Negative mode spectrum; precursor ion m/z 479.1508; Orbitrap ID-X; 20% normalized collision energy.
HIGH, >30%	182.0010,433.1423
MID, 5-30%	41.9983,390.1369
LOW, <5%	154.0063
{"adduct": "[M+HCOO]-", "neutral_mass": "434.1521", "formula": "C21H24ClFN4O3", "fragments": "154.0063 C7H5ClNO-, 41.9983 CNO-", "diagnostic_ions": "41.9983 = cyanate", "smiles": "CC1CN(Cc2ccc(F)cc2)CCN1C(=O)COc1ccc(Cl)cc1NC(N)=O"}
